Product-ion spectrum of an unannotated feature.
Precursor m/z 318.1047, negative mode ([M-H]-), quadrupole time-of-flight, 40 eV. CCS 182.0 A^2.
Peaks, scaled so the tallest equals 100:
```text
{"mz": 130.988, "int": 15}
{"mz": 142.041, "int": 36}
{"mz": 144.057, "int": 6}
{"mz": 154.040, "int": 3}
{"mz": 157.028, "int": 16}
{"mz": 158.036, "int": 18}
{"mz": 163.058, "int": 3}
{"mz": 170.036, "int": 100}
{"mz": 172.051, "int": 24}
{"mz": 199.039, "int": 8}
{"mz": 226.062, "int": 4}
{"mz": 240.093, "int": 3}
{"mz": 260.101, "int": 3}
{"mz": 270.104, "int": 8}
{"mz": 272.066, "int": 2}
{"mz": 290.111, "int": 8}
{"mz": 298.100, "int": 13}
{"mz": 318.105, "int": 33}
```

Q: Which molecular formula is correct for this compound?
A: C16H15F2N3O2
Q: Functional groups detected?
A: amide, lactam, nitrile, benzene ring
Q: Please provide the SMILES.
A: N#Cc1ccc2c(c1)N(C(=O)C1CCC(F)(F)CC1)CC(=O)N2
